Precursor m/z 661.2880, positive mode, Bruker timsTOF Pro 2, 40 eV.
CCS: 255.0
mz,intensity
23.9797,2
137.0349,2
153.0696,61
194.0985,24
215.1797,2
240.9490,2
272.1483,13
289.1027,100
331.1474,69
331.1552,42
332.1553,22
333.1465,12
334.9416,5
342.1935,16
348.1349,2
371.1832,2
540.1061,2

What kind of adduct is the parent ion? [2M+H]+. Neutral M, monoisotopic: 330.1413. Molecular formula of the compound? C15H23FN2O3S. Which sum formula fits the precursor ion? C30H47F2N4O6S2+. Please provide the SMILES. CC(C)N(CCCNC(=O)Cc1ccc(F)cc1)S(C)(=O)=O.
